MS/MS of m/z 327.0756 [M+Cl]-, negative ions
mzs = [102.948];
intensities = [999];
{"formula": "C14H16N2O5", "instrument": "Orbitrap ID-X", "collision_energy": "NCE 60"}
